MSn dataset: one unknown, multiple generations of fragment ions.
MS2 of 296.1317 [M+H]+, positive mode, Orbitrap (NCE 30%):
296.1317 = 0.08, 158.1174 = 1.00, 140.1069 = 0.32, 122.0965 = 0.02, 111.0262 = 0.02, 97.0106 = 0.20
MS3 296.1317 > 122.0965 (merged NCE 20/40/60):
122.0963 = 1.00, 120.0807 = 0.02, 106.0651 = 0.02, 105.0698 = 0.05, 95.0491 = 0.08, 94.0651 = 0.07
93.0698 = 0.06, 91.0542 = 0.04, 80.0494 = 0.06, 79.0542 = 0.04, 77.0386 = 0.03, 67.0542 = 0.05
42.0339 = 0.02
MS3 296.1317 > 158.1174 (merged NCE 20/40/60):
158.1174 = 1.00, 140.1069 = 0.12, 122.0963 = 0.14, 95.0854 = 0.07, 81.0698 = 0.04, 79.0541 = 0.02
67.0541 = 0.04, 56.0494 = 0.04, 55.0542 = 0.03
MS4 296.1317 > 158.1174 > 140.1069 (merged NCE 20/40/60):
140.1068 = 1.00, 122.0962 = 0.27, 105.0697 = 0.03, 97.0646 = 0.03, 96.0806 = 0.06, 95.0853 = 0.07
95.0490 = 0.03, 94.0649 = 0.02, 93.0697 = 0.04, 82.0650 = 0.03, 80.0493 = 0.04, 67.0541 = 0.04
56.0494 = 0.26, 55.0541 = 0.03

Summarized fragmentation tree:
C15H22NO3S+ -(C7H10O3S)-> C8H12N+
C15H22NO3S+ -(C7H6OS)-> C8H16NO2+ -(H2O)-> C8H14NO+
Q: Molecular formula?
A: C15H21NO3S
Q: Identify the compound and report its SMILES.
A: O=C(O)CCC1CCN(C(=O)CCc2cccs2)CC1
